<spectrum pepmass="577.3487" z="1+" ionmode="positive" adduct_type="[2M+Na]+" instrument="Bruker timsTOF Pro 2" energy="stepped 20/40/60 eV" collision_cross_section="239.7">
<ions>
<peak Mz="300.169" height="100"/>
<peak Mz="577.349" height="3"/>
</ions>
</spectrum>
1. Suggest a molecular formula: C15H23N3O2
2. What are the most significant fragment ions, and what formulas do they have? 300.169 C15H23N3NaO2+
3. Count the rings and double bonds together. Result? 6
